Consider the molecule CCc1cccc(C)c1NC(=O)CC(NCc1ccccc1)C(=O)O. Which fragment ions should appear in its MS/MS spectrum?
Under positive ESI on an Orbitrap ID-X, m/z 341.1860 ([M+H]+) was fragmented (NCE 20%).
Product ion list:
strong (>30%): 341.1850 91.0539 295.1802 136.1118 226.1589
medium (5-30%): 178.1224 164.0703 205.1334 160.1117 134.0963
weak (<5%): 44.0494
